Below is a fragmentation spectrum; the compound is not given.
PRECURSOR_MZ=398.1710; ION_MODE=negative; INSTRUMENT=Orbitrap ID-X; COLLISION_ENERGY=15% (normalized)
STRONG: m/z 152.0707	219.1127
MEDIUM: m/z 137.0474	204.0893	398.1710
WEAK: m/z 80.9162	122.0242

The [M-H]- assignment implies a neutral mass of 398.1710 + 1.0073 = 399.1783 Da.
Formula: C21H25N3O5, -2.9 ppm, RDBE 11 (one of 48 candidates at 5 ppm).
Peak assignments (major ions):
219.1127 C12H15N2O2-, loss of C9H9NO3
152.0707 C8H10NO2-, loss of C13H14N2O3
137.0474 C7H7NO2-, loss of C14H17N2O3
Spectrum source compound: COc1cccc(NC(=O)Nc2ccc3c(c2)N(C)C(=O)C(C)(C)CO3)c1OC, C21H25N3O5.
